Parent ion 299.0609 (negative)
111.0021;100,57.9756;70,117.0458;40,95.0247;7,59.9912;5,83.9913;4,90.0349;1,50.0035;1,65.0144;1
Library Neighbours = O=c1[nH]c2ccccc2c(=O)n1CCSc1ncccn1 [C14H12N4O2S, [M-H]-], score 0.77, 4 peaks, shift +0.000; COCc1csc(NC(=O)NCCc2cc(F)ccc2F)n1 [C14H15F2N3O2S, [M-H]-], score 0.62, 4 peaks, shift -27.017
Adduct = [M-H]-
Candidate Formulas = C14H12N4O2S (+0.3 ppm), C11H19ClFO4P (-3.9 ppm), C9H7F3N8O (-4.4 ppm); 25 CHNOPSFCl formulas within 5 ppm
Formula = C14H12N4O2S
Precursor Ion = C14H11N4O2S-
Rdbe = 11
Smiles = N#Cc1cccc(NC(=O)OCCSc2ncccn2)c1
Instrument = Orbitrap ID-X, MSn scans merged into one pseudo-MS2
Collision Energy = NCE 15/20/40/60 merged
